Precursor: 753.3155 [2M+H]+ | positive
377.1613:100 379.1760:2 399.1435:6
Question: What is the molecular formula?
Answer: C21H20N4O3
Question: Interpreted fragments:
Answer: 377.1613 C21H21N4O3+
Question: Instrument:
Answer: Bruker timsTOF Pro 2
Question: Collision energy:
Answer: 20 eV
Question: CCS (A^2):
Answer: 264.2
